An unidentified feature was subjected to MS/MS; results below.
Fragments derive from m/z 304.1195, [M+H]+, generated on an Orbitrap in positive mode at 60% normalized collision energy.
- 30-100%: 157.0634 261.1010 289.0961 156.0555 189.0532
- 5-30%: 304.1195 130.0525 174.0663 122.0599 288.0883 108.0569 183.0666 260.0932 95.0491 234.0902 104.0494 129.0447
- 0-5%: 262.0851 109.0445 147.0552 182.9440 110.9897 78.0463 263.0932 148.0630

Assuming [M+H]+, subtracting the adduct gives 304.1195 - 1.0073 = 303.1122 Da for the neutral.
Q: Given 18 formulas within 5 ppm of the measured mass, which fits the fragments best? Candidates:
C9H15ClFN9 -0.2 ppm, 53%
C17H13N5O +0.7 ppm, 90%
C9H14F5N5O +1.2 ppm, 67%
C14H14FN5O2 -3.1 ppm, 63%
C15H18N3O2P -4.8 ppm, 61%
Result: C17H13N5O explains the most MS/MS signal at +0.7 ppm, RDBE 14.
Sub-formulas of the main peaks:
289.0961 C16H11N5O+, loss of a methyl radical (CH3)
288.0883 C16H10N5O+, loss of CH4
260.0932 C15H10N5+, loss of C2H4O
183.0666 C10H7N4+, loss of C7H7NO
108.0569 C7H8O+, loss of C10H6N5
95.0491 C6H7O+, loss of C11H7N5
Fragment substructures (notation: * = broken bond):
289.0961 *Oc1ccc(-c2nc3nccc(-c4cccnc4)n3n2)cc1
288.0883 *Oc1ccc(-c2nc3nccc(-c4cccnc4)n3n2)cc1
108.0569 *c1ccc(OC)cc1
95.0491 *Oc1ccc(*)cc1
It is 2-(4-methoxyphenyl)-7-(pyridin-3-yl)[1,2,4]triazolo[1,5-a]pyrimidine, C17H13N5O; SMILES string c12nccc(-c3cccnc3)n1nc(-c1ccc(OC)cc1)n2.
